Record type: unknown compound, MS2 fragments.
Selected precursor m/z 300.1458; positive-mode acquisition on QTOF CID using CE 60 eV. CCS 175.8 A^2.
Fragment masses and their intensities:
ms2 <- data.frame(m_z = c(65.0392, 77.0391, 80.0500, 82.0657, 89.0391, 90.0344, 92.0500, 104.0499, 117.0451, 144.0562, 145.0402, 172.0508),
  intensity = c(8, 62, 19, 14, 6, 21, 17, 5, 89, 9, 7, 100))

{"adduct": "[M+H]+", "precursor_ion": "C15H18N5O2+", "formula": "C15H17N5O2", "rdbe": "10", "groups": "amide, secondary amine, benzene ring", "smiles": "n1cn(-c2ccccc2)nc1C(=O)N1CC(NC2COC2)C1"}
